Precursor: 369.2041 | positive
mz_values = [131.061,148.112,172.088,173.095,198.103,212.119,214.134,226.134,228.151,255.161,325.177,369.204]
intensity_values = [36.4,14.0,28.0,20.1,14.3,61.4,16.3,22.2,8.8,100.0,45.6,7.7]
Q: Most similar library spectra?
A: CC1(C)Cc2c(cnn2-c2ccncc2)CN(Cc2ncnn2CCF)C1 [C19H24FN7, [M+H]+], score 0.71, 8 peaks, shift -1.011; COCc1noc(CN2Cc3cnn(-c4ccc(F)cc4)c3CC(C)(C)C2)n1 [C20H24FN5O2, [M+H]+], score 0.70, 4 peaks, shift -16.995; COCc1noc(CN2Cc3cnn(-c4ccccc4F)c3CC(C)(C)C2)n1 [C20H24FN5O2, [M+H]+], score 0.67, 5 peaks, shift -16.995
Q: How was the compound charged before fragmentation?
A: [M+H]+
Q: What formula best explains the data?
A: C19H24N6O2
Q: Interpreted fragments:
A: 325.177 C17H21N6O+, 255.161 C15H19N4+, 226.134 C14H16N3+, 212.119 C13H14N3+, 172.088 C10H10N3+
Q: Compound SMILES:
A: COCc1noc(CN2Cc3cnn(-c4ccncc4)c3CC(C)(C)C2)n1
Q: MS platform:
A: Bruker timsTOF Pro 2
Q: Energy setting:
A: 40 eV
Q: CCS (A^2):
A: 191.4
